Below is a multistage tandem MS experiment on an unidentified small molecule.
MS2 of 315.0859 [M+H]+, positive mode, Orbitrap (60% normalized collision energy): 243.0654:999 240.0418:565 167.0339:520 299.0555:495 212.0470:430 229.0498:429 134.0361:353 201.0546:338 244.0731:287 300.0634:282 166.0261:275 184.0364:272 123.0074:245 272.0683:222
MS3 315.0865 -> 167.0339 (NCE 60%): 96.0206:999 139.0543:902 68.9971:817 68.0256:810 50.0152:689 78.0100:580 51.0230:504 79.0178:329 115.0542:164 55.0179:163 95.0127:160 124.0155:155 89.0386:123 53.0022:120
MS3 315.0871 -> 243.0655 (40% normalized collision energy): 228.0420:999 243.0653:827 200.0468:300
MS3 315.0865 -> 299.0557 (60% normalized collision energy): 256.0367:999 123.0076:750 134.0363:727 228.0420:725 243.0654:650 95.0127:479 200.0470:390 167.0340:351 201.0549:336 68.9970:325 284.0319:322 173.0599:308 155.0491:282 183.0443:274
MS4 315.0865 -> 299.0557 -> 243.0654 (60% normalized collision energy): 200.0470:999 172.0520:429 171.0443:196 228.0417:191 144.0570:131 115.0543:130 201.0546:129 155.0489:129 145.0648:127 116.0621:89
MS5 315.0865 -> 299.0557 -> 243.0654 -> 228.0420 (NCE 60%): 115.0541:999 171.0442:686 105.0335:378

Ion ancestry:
C17H15O6+ -(C3H4O2)-> C14H11O4+
C17H15O6+ -(CH4)-> C16H11O6+ -(C2O2)-> C14H11O4+ -(CH3)-> C13H8O4+
Question: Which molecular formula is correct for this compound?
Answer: C17H14O6
Question: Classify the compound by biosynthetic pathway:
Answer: Shikimates and Phenylpropanoids / Isoflavonoids / Isoflavones
Question: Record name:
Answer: Odoratin
Question: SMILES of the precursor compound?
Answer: COc1ccc(-c2coc3cc(O)c(OC)cc3c2=O)cc1O
